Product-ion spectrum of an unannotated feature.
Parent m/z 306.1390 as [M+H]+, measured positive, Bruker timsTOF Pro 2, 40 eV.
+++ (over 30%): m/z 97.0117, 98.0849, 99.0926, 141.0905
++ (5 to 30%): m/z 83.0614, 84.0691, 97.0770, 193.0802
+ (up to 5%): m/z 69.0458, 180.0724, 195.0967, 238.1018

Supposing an [M+H]+ ion, M works out to 306.1390 - 1.0073 = 305.1317 Da.
27 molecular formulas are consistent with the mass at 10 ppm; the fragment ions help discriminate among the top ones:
C11H20FN5O2S -1.5 ppm, 100%
C14H19N5OS +2.3 ppm, 100%
C12H24N3O2PS -3.1 ppm, 100%
Result: C14H19N5OS (+2.3 ppm, RDBE 8). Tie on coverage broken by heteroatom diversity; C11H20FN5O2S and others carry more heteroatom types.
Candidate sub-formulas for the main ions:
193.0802 C10H13N2S+, loss of C4H7N3O
141.0905 C6H11N3O+, loss of C8H9N2S
99.0926 C5H11N2+, loss of C9H9N3OS
98.0849 C5H10N2+, loss of C9H10N3OS
97.0770 C5H9N2+, loss of C9H11N3OS
97.0117 C5H5S+, loss of C9H15N5O
84.0691 C4H8N2+, loss of C10H12N3OS
Interpreted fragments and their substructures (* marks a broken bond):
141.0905 *NC(=O)N1CCN(C)C(*)C1
99.0926 *C1CN(*)CCN1C
98.0849 *C1CN(*)CCN1C
97.0770 *C1CN(*)CCN1C
Identified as CN1CCN(C(=O)NCc2ccsc2)CC1c1ncc[nH]1 (molecular formula C14H19N5OS).
